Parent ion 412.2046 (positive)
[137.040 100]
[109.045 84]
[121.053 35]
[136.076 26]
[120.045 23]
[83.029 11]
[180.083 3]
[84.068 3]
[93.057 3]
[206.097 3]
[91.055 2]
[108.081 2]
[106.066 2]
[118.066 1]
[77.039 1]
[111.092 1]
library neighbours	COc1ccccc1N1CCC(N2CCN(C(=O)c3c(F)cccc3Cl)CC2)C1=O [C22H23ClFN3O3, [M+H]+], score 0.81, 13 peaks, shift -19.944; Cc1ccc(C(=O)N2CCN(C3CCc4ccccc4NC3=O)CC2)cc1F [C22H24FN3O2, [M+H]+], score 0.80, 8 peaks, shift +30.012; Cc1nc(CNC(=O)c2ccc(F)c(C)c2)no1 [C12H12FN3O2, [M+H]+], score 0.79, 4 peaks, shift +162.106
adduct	[M+H]+
formula	C23H26FN3O3
diagnostic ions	109.045 = fluorobenzyl
rdbe	12
smiles	COc1ccccc1N1CCC(N2CCN(C(=O)c3ccc(C)c(F)c3)CC2)C1=O
instrument	Bruker timsTOF Pro 2
collision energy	60 eV
ccs	207.6
